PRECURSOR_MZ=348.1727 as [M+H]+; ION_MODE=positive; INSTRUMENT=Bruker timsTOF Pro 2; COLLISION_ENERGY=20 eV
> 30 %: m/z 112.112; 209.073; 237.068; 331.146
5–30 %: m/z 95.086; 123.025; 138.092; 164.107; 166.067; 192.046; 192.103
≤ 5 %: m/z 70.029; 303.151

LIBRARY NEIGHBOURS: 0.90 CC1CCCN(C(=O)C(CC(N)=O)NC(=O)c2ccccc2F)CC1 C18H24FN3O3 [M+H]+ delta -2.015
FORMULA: C18H22FN3O3
SMILES: NC(=O)CC(NC(=O)c1ccccc1F)C(=O)N1CCCC2(CC2)C1
